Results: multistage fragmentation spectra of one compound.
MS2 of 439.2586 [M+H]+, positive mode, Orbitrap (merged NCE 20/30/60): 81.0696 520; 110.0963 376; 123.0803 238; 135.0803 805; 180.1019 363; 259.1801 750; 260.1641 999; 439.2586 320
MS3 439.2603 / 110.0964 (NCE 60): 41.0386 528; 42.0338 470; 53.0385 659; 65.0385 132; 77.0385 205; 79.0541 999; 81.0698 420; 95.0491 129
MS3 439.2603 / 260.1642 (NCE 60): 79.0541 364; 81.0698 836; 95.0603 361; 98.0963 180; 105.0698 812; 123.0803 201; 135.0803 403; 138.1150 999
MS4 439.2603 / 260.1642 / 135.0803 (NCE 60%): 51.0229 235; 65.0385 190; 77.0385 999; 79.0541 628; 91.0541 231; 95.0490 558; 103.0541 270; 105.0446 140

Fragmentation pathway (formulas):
C26H35N2O4+, minus C19H23NO4 gives C7H12N+
C26H35N2O4+, minus C10H13NO2 gives C16H22NO2+, minus C7H11NO gives C9H11O+
Formula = C26H34N2O4
Smiles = Cc1ccc(C)c(OCC(=O)NC2CCCCC2NC(=O)COc2cc(C)ccc2C)c1
